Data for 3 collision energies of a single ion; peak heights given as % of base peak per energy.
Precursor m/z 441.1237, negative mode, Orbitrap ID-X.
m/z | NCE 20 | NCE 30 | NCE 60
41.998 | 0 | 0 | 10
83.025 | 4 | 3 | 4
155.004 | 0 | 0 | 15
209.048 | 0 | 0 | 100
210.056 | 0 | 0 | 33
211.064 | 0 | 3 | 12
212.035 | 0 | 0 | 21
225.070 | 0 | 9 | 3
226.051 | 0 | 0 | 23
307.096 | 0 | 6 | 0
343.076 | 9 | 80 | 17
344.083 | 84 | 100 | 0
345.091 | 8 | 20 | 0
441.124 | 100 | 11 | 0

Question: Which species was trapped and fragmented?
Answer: [M-H]-
Question: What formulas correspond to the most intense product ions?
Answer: 345.091 C17H17N2O4S-; 344.083 C17H16N2O4S-; 343.076 C17H15N2O4S-; 210.056 C13H8NO2-; 41.998 CNO-
Question: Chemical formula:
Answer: C21H22N4O5S
Question: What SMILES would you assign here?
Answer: Cc1nc(COc2ccc(C(=O)Nc3ccc(S(=O)(=O)N(C)C4CC4)cc3)cc2)no1
